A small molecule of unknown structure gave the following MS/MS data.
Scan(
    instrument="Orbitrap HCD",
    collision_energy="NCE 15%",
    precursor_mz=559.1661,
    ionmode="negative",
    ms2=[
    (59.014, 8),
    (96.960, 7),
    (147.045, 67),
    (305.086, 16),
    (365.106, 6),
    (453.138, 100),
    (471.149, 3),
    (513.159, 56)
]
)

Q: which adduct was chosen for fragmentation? [M+HCOO]-. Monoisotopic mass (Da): 514.1686. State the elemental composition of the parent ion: C24H31O15-. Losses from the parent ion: CH2O2 (formic acid from the adduct) to 513.159. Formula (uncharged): C23H30O13. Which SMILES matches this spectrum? CC(=O)OC1C(CO)OC(CO)(OC2OC(COC(=O)C=Cc3ccccc3)C(O)C(O)C2O)C1O.
